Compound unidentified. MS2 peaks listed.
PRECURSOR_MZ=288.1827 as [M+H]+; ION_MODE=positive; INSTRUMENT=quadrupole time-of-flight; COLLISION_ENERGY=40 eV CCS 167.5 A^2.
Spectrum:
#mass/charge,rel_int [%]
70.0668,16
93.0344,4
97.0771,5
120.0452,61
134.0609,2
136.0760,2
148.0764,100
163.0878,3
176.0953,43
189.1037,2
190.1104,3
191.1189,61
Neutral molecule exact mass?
287.1746
Identify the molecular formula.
C15H21N5O
Substructures:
phenol, tertiary amine, aniline nitrogen, benzene ring, piperazine
Structural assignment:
Cc1nnc(CN2CCN(c3ccc(O)cc3)CC2)n1C
Any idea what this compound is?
4-{4-[(4,5-dimethyl-4H-1,2,4-triazol-3-yl)methyl]piperazin-1-yl}phenol
